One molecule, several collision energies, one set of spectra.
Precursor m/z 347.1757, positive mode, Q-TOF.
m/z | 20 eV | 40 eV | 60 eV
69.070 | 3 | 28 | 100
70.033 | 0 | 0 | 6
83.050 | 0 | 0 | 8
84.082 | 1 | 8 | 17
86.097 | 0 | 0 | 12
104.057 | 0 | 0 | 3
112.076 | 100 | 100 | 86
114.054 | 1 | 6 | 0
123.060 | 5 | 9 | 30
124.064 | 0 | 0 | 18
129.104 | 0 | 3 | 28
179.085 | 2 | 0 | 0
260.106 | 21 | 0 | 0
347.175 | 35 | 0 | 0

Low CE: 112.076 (C6H10NO+) most intense. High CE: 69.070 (C5H9+) most intense.
Adduct	[M+H]+
Fragments	260.106 C10H18N3O3S+; 129.104 C6H13N2O+; 124.064 C6H8N2O+; 123.060 C3H11N2OS+; 112.076 C6H10NO+; 86.097 C5H12N+; 84.082 C5H10N+; 69.070 C5H9+
Formula	C14H26N4O4S
Smiles	C1CCCCN1C(=O)N1CCN(S(=O)(=O)N2CCOCC2)CC1
